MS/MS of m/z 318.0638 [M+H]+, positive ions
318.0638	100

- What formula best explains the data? C15H12ClN3O3
- Instrument: Orbitrap ID-X
- Energy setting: NCE 20%
